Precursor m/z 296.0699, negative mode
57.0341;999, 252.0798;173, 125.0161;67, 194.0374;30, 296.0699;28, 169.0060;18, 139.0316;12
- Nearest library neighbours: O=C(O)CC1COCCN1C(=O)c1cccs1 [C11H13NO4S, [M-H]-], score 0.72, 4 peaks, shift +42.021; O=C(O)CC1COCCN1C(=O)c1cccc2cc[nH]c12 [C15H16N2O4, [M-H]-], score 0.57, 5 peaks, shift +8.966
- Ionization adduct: [M-H]-
- Which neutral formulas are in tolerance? C13H8FN7O (-0.9 ppm), C14H16ClNO4 (+1.3 ppm), C12H18ClF2NOS (+2.0 ppm), C12H12FN3O5 (+3.6 ppm), C10H9F2N7O2 (-4.7 ppm); 23 CHNOPSFCl formulas within 5 ppm
- Neutral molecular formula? C14H16ClNO4
- Determine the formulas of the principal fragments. 252.0798 C13H15ClNO2-; 125.0161 C7H6Cl-; 57.0341 C3H5O-
- Instrument: Orbitrap ID-X
- CE: NCE 30%
